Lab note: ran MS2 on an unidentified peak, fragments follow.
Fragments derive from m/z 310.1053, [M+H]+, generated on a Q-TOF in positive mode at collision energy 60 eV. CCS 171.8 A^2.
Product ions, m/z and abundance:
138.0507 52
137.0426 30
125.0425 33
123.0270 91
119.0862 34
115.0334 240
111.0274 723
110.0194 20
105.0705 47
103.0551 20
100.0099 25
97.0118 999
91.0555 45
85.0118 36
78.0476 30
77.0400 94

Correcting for [M+H]+, the parent compound comes out at 310.1053 - 1.0073 = 309.0980 Da.
Accurate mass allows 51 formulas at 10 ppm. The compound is C14H19N3OS2 (+3.5 ppm, 7 rings plus double bonds).
Interpretation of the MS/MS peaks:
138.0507 C8H10S+, loss of C6H10N3OS
137.0426 C8H9S+, loss of C6H11N3OS
115.0334 C4H7N2S+, loss of C10H13NOS
97.0118 C5H5S+, loss of C9H15N3OS
85.0118 C4H5S+, loss of C10H15N3OS
Bond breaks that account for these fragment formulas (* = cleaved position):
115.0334 *c1snnc1CC
97.0118 *C(*)c1cccs1
85.0118 *c1cccs1
Solution: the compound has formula C14H19N3OS2 and SMILES CCc1nnsc1C(=O)NC(c1cccs1)C(C)(C)C.
